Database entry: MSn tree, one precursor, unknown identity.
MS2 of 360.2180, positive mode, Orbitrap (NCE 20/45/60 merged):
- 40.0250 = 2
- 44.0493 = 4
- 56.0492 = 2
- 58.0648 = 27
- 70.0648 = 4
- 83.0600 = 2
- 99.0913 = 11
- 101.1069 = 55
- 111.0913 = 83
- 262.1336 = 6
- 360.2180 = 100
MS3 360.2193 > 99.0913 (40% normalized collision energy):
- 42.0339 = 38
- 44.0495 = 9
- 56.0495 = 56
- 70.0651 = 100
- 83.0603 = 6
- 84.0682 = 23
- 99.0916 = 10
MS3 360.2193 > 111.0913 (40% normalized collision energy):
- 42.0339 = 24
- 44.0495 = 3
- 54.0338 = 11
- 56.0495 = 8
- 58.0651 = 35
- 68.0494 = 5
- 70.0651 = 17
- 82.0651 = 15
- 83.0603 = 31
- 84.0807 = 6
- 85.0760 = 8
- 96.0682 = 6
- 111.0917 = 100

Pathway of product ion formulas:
C22H26N5+ -(C17H15N3)-> C5H11N2+
C22H26N5+ -(C16H15N3)-> C6H11N2+
Q: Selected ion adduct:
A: [M+H]+
Q: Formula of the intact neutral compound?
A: C22H25N5
Q: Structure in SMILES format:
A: CN1CCN(C=Nc2nc3c(c(-c4ccccc4)c2C#N)CCCC3)CC1
